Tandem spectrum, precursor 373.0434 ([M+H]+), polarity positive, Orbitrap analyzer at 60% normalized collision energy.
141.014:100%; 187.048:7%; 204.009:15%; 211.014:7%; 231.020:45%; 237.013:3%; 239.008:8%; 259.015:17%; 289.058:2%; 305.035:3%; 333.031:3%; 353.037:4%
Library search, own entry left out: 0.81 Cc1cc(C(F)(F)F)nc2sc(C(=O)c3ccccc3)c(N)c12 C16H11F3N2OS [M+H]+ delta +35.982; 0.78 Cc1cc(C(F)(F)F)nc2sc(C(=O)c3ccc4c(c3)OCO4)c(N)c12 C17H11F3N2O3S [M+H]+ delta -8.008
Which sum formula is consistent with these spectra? C16H9F5N2OS
Determine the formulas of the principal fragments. 259.015 C10H6F3N2OS+; 239.008 C10H5F2N2OS+; 231.020 C9H6F3N2S+; 211.014 C9H5F2N2S+; 141.014 C7H3F2O+
Substructure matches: ketone, benzene ring, pyridine, thiophene, trifluoromethyl, aryl fluoride
Which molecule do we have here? [3-amino-4-methyl-6-(trifluoromethyl)thieno[2,3-b]pyridin-2-yl](2,4-difluorophenyl)methanone
Propose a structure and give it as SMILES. Cc1cc(C(F)(F)F)nc2sc(C(=O)c3ccc(F)cc3F)c(N)c12
